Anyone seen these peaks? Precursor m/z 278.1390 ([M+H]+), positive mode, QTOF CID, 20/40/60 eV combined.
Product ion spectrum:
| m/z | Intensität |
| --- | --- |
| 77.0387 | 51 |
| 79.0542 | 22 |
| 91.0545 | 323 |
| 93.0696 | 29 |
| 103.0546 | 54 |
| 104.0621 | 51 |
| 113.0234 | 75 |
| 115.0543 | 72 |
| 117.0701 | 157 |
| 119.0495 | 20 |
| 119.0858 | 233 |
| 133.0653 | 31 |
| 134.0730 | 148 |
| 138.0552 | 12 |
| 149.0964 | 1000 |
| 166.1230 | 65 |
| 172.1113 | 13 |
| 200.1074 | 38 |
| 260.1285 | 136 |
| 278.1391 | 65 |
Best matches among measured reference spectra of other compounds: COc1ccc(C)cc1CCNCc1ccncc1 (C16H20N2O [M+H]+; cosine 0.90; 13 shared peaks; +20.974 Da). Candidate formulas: C15H19NO4 (+1.1 ppm), C8H19N7O2S (-1.3 ppm), C8H16F5N5 (-3.1 ppm); 15 CHNOPSFCl formulas within 10 ppm. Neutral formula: C15H19NO4. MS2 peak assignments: 149.0964 C10H13O+; 134.0730 C9H10O+; 119.0858 C9H11+; 117.0701 C9H9+; 91.0545 C7H7+. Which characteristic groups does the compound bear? carboxylic acid; amide; methoxy; benzene ring. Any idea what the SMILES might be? O(C)c1ccc(C)cc1CCNC(=O)C1CC1C(=O)O.
